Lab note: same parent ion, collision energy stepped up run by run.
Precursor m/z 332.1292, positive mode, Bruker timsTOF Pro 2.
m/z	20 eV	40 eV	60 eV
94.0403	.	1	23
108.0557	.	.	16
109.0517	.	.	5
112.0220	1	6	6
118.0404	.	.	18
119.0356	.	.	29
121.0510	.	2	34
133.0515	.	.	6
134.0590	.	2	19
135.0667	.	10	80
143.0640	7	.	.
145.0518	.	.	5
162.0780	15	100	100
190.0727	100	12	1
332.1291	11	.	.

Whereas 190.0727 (C8H8N5O+) is the most intense fragment under gentle conditions, 162.0780 (C7H8N5+) prevails under harsh ones.
Question: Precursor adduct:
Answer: [M+H]+
Question: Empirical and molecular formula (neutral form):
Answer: C14H17N7OS
Question: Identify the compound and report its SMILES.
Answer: Cc1nc(CN(C)C(=O)CN(C)c2ncnc3nc[nH]c23)cs1
